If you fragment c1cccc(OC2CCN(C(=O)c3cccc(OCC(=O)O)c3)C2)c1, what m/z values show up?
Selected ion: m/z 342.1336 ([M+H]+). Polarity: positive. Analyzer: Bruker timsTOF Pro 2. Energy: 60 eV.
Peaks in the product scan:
65.0389 / 14 (C5H5+) | 75.0232 / 23 (C6H3+) | 76.0311 / 8 (C6H4+) | 77.0389 / 56 (C6H5+) | 81.0338 / 31 (C5H5O+) | 91.0551 / 7 (C7H7+) | 92.0262 / 54 (C6H4O+) | 93.0336 / 38 (C6H5O+) | 95.0492 / 10 (C6H7O+) | 104.0263 / 50 (C7H4O+) | 105.0337 / 35 (C7H5O+) | 107.0131 / 9 | 109.0288 / 78 | 121.0287 / 31 (C7H5O2+) | 132.0434 / 7 (C8H6NO+) | 133.0292 / 7 (C8H5O2+) | 151.0397 / 38 (C8H7O3+) | 169.0641 / 100 | 179.0345 / 29 (C9H7O4+) | 187.0744 / 21 (C12H11O2+)
